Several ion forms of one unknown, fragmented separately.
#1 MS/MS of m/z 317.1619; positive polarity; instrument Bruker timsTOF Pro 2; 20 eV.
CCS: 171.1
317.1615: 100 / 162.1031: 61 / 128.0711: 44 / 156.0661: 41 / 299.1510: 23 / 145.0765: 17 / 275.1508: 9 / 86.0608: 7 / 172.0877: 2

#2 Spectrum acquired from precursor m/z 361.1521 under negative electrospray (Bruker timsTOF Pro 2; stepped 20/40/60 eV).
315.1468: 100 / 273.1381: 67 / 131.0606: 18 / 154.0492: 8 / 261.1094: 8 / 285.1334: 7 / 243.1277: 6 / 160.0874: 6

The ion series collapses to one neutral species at 316.1546 from 317.1619 as [M+H]+; 316.1539 from 361.1521 as [M+HCOO]-.
{"formula": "C16H20N4O3", "fragments": "from the [M+H]+ precursor, 299.1510 C16H19N4O2+; 162.1031 C9H12N3+; 156.0661 C7H10NO3+; 145.0765 C9H9N2+; 128.0711 C6H10NO2+", "smiles": "CC(=O)N1CCOCC1C(=O)NCc1cn2c(C)cccc2n1"}
